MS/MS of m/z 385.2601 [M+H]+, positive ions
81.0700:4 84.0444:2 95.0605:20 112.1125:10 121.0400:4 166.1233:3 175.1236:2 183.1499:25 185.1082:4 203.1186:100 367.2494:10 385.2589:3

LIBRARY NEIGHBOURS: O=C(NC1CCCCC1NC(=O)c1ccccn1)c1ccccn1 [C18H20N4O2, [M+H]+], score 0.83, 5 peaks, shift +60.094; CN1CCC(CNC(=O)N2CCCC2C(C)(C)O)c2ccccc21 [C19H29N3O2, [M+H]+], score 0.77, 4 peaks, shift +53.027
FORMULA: C22H32N4O2
FRAGMENTS: 367.2494 C22H31N4O+; 203.1186 C12H15N2O+; 183.1499 C10H19N2O+; 112.1125 C7H14N+; 95.0605 C5H7N2+
SMILES: O=C(NC1CCN(C2CCCCC2)C1=O)C1CCC(Nc2ccccn2)CC1
NAME: (1s,4s)-N-(1-cyclohexyl-2-oxopyrrolidin-3-yl)-4-[(pyridin-2-yl)amino]cyclohexane-1-carboxamide
INSTRUMENT: Bruker timsTOF Pro 2
COLLISION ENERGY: 40 eV
CCS: 192.8
